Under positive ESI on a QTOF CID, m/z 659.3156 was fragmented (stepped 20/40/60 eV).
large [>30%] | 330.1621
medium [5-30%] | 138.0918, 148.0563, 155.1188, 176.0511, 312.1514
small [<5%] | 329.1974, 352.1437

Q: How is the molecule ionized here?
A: [2M+H]+
Q: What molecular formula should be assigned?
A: C18H20FN3O2
Q: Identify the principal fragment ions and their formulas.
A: 176.0511 C10H7FNO+, 155.1188 C8H15N2O+, 138.0918 C8H12NO+
Q: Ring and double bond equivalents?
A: 10
Q: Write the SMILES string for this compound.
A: C(=O)(Cc1c[nH]c2cc(F)ccc12)NC1CCC(=O)NC12CCC2
